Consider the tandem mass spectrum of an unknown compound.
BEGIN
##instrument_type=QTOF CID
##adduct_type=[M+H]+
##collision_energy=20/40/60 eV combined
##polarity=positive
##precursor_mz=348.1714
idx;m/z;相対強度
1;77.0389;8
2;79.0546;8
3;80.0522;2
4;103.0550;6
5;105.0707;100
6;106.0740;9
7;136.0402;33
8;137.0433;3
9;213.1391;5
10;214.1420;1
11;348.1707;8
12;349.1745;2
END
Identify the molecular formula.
C21H21N3O2
Functional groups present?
amide, aniline nitrogen, benzene ring, pyridine
Q: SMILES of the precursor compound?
Cc1ccccc1CNc1ccccc1NC(=O)c1c[nH]c(=O)cc1C
